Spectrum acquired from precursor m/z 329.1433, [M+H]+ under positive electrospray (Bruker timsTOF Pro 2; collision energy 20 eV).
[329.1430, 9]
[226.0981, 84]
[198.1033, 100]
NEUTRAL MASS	328.1358
FORMULA	C17H20N4OS
FRAGMENTS	226.0981 C13H12N3O+; 198.1033 C12H12N3+
GROUPS	amide, thioether, benzene ring, pyrrolidine
SMILES	O=C(C1CCCN1c1cnc2ccccc2n1)N1CCSCC1
